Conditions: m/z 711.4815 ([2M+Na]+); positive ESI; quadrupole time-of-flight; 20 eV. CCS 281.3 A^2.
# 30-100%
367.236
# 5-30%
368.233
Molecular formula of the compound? C21H32N2O2
Calculated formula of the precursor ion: C42H64N4NaO4+
Assign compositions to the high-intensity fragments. 367.236 C21H32N2NaO2+
